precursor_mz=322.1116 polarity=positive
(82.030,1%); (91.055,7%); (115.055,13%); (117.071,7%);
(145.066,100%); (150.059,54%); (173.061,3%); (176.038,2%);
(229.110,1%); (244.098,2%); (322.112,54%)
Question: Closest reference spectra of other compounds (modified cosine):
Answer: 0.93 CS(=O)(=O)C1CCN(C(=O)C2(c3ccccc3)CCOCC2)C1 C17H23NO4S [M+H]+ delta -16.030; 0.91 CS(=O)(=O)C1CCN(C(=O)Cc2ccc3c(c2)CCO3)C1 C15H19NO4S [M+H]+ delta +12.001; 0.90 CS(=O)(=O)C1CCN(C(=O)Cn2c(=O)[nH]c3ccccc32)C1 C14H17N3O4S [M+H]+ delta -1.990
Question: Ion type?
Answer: [M+H]+
Question: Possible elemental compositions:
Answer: C11H22F3NO2S2 (-0.3 ppm), C16H19NO4S (+2.6 ppm), C13H23NO4S2 (-7.9 ppm), C11H17F2N5O2S (-8.7 ppm); 51 CHNOPSFCl formulas within 10 ppm
Question: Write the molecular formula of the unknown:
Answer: C16H19NO4S
Question: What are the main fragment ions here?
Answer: 150.059 C5H12NO2S+; 145.066 C10H9O+; 117.071 C9H9+; 115.055 C9H7+; 91.055 C7H7+
Question: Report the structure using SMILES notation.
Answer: CCS(=O)(=O)C1CN(C(=O)Cc2coc3cc(C)ccc23)C1
Question: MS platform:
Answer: Bruker timsTOF Pro 2
Question: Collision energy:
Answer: stepped 20/40/60 eV
Question: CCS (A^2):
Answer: 176.8
